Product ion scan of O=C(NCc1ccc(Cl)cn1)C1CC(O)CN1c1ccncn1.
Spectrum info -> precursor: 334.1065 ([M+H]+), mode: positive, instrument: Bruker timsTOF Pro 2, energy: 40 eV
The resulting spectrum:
- Tall, 30-100%: 164.0825 146.0721
- Medium, 5-30%: 136.0880
- Short, 0-5%: 121.0635 120.0559 108.0564
Ion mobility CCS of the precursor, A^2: 181.1
